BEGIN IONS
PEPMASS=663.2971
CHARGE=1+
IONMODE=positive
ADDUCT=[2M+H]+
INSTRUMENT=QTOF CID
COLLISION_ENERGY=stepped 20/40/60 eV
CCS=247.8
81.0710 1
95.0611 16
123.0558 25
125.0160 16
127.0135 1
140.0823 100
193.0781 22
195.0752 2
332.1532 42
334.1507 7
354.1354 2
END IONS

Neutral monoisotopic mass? 331.1451
Molecular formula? C18H22ClN3O
Major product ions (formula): 332.1532 C18H23ClN3O+; 140.0823 C6H10N3O+; 123.0558 C6H7N2O+
Peaks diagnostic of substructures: 125.0160 = chlorobenzyl
List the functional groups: amide, benzene ring, pyrazole, aryl chloride
Best-matching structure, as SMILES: Cc1cc(CC(=O)NC2(c3ccc(Cl)cc3)CCCCC2)n[nH]1
